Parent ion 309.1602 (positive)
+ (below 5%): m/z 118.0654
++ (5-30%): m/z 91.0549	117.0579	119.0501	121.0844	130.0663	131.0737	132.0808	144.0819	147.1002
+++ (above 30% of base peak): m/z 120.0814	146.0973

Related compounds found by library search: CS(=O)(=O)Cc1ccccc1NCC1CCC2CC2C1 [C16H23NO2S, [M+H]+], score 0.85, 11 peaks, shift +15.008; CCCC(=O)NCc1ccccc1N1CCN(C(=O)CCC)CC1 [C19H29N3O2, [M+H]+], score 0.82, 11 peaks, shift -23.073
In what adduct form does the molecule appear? [M+H]+
Based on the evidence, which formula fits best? C19H20N2O2
Which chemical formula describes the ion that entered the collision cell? C19H21N2O2+
Fragment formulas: 146.0973 C10H12N+; 131.0737 C9H9N+; 130.0663 C9H8N+; 120.0814 C8H10N+; 119.0501 C8H7O+
Which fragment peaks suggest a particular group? 91.0549 = benzyl/tropylium
Annotated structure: O=C(C1COc2ccccc21)N1CCCC(c2ccncc2)C1
Chemical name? 4-[1-(2,3-dihydro-1-benzofuran-3-carbonyl)piperidin-3-yl]pyridine
Which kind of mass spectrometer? Bruker timsTOF Pro 2
Collision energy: 40 eV
CCS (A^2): 170.2
